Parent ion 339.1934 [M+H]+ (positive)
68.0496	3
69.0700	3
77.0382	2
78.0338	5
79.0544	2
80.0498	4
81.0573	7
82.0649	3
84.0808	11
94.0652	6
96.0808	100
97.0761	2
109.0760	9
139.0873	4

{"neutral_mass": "338.1855", "formula": "C18H22N6O", "precursor_ion": "C18H23N6O+", "smiles": "n1(CC2CCCN2Cc2nc(-c3ccccn3)no2)nc(C)cc1C", "instrument": "Bruker timsTOF Pro 2", "collision_energy": "60 eV", "ccs": "174.7"}
